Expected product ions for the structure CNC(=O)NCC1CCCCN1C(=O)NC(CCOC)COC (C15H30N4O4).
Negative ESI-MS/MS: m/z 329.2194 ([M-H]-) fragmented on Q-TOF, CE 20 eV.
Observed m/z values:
# Big peaks
170.131 / 272.197
# Mid-size peaks
111.093 / 139.090 / 272.204
Collision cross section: 182.3
